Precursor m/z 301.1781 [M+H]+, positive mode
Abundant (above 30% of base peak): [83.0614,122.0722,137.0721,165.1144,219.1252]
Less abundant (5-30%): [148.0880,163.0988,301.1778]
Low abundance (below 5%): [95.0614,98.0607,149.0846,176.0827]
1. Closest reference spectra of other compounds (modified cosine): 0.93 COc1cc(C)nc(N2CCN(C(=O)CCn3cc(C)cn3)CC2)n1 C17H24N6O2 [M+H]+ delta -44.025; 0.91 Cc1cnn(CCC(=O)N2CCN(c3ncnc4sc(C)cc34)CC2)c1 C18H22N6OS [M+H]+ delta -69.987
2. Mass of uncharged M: 300.1699
3. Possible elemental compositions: C15H20N6O (+3.2 ppm), C19H24O3 (-5.7 ppm), C14H24N2O5 (+7.7 ppm), C14H27F3OS (-8.8 ppm); 22 CHNOPSFCl formulas within 10 ppm
4. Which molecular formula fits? C15H20N6O
5. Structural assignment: Cc1cnn(CCC(=O)N2CCN(c3ncccn3)CC2)c1
6. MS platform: Bruker timsTOF Pro 2
7. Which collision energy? 20/40/60 eV combined
8. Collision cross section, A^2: 174.8
